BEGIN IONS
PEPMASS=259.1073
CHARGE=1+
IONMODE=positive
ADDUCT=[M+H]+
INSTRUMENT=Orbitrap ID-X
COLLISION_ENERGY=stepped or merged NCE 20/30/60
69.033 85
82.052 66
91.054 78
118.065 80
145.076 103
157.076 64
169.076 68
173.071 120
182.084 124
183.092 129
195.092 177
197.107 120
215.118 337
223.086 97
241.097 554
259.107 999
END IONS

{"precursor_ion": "C14H15N2O3+", "fragments": "241.097 C14H13N2O2+; 215.118 C13H15N2O+; 195.092 C13H11N2+", "neutral_losses": "H2O (water) to 241.097; CO2 (carbon dioxide) to 215.118", "formula": "C14H14N2O3", "smiles": "O=C(O)C1CCOC1c1nccn1-c1ccccc1"}
